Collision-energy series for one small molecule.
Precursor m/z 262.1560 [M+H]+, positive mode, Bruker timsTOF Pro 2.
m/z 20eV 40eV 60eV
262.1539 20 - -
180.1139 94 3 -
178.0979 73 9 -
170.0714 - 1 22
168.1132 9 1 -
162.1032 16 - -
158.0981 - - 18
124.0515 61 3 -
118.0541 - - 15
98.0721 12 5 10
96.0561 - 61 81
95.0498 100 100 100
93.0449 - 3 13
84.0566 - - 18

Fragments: 180.1139 C9H14N3O+, 178.0979 C9H12N3O+, 170.0714 C10H8N3+, 162.1032 C9H12N3+, 124.0515 C5H6N3O+, 118.0541 C7H6N2+, 98.0721 C4H8N3+, 96.0561 C4H6N3+
Formula: C14H19N3O2
Smiles: Cc1ccc(Cn2nccc2NC(=O)CC(C)C)o1
